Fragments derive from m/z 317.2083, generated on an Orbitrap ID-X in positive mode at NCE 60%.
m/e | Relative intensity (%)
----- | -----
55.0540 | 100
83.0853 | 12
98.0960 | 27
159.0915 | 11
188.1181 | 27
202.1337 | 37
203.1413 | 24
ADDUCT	[M+H]+
FORMULA	C16H24N6O
SMILES	C1CCCN(c2nc3nonc3nc2N2CCCCCC2)CC1
